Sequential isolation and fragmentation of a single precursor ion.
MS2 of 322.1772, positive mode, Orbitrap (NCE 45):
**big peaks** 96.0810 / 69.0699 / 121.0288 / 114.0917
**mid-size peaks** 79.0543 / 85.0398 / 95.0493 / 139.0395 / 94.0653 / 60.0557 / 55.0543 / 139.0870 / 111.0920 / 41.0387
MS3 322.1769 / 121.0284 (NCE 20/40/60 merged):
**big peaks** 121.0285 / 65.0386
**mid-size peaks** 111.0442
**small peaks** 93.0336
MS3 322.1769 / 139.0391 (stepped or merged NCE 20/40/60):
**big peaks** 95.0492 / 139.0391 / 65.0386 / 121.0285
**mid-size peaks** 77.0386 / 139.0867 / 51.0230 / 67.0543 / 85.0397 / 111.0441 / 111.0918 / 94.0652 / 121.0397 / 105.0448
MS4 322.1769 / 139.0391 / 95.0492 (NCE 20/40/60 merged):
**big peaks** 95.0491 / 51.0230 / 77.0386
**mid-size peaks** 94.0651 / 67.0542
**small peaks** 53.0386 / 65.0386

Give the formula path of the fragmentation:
C16H24N3O4+, minus C9H19N3O2 gives C7H5O2+
C16H24N3O4+, minus C9H17N3O gives C7H7O3+, minus CO2 gives C6H7O+
1. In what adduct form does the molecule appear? [M+H]+
2. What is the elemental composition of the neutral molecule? C16H23N3O4
3. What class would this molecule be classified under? Benzene and substituted derivatives / Benzoic acids and derivatives
4. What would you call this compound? gabexate
5. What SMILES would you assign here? CCOC(=O)c1ccc(OC(=O)CCCCCN=C(N)N)cc1
